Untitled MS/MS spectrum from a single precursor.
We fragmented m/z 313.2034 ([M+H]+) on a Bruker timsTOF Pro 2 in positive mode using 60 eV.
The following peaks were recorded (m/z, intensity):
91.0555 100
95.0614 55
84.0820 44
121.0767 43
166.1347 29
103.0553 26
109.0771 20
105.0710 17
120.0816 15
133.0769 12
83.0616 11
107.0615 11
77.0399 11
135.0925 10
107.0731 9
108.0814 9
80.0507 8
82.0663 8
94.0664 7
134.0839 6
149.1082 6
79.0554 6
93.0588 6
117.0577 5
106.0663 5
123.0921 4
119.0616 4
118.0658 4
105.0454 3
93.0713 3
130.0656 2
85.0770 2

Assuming [M+H]+, what neutral mass results? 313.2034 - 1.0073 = 312.1961 Da.
formula_candidates=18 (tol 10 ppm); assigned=C18H24N4O; error=+3.6 ppm; rdbe=9
So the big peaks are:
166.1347 C9H16N3+, loss of C9H9NO
121.0767 C7H9N2+, loss of C11H16N2O
120.0816 C8H10N+, loss of C10H15N3O
109.0771 C6H9N2+, loss of C12H16N2O
105.0710 C8H9+, loss of C10H16N4O
103.0553 C8H7+, loss of C10H18N4O
95.0614 C5H7N2+, loss of C13H18N2O
91.0555 C7H7+, loss of C11H18N4O; benzyl/tropylium
84.0820 C5H10N+, loss of C13H15N3O; tetrahydropyridinium (piperidine type)
The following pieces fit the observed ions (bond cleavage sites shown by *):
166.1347 *N1CCC(c2ccnn2C)CC1
120.0816 *C(CN)c1ccccc1
105.0710 *CC(*)c1ccccc1
103.0553 *CC(*)c1ccccc1
Our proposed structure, Cn1nccc1C1CCN(C(=O)C(CN)c2ccccc2)CC1, matches the formula C18H24N4O.
Stereo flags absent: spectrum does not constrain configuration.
